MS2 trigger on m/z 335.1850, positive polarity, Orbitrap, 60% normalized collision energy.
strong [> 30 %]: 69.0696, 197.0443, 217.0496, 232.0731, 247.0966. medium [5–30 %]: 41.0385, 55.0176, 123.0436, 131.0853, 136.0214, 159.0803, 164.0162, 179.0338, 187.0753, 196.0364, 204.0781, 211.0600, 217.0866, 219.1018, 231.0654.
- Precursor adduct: [M+H]+
- Candidate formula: C19H26O5
- Putative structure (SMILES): COC(=O)c1c2c(c(OC)c3c1CCC(C)(C)O3)OC(C)(C)CC2
